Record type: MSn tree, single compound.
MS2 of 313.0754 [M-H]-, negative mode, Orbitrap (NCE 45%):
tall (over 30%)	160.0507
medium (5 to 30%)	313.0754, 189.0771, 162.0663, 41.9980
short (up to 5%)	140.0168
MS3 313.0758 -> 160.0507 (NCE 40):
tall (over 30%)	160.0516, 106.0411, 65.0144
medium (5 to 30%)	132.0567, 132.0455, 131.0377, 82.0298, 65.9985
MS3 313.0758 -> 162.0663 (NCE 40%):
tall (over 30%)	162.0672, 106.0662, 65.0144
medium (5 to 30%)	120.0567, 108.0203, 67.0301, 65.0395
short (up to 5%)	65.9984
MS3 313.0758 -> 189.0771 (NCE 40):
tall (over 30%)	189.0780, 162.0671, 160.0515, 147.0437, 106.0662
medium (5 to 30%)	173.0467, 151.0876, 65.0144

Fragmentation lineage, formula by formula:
C15H13N4O2S- -(C7H7NOS)-> C8H6N3O-
C15H13N4O2S- -(C7H5NOS)-> C8H8N3O-
C15H13N4O2S- -(C6H4OS)-> C9H9N4O-
1. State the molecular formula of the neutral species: C15H14N4O2S
2. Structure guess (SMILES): O=C(Cc1cccs1)N1CCc2nc3cc[nH]n3c(=O)c2C1
